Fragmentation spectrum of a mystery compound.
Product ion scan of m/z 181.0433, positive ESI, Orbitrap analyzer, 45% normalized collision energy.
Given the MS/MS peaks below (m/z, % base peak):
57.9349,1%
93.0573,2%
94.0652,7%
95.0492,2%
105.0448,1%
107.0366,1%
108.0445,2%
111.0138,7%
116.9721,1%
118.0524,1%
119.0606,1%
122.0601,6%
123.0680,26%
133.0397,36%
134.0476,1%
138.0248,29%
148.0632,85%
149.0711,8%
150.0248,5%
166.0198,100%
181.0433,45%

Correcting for [M+H]+, the parent compound comes out at 181.0433 - 1.0073 = 180.0360 Da.
For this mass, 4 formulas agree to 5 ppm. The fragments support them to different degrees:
C8H8N2OS +1.6 ppm, 99%
C7H10ClFO2 +3.8 ppm, 0%
C5H9FN2O2S -4.7 ppm, 2%
C6H10FO3P +4.8 ppm, 1%
Anyone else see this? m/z 138.0248 fits C6H6N2S+ from C8H8N2OS but nothing from C5H9FN2O2S.
Formula C8H8N2OS matches the most product ion signal (+1.6 ppm, 6 rings plus double bonds).
Top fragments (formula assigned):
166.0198 C7H6N2OS+, loss of a methyl radical (CH3)
150.0248 C7H6N2S+, loss of CH3O
138.0248 C6H6N2S+, loss of C2H3O
These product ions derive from COc1ccc2[nH]c(=S)[nH]c2c1, molecular formula C8H8N2OS.
